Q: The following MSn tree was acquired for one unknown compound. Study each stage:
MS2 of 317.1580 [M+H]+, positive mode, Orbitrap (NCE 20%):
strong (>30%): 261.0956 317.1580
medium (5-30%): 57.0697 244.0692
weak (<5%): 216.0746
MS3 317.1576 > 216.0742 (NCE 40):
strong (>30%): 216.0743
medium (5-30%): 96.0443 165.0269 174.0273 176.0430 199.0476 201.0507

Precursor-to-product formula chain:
C14H20F3N4O+ -(C5H11NO)-> C9H9F3N3+
Predicted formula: C14H19F3N4O
What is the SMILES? CC(C)(C)NC(=O)C1CCN(c2nccc(C(F)(F)F)n2)C1
What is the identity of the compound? N-tert-butyl-1-[4-(trifluoromethyl)pyrimidin-2-yl]pyrrolidine-3-carboxamide
